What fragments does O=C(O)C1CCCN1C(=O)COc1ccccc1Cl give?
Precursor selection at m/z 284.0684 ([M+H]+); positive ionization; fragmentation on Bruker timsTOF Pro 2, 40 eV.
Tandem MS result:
141.0109 999
113.0163 769
111.0006 497
77.0398 303
70.0666 145
112.0765 119
83.0742 102
210.0688 87
100.0769 82
139.0064 61
105.0345 39
98.0611 37
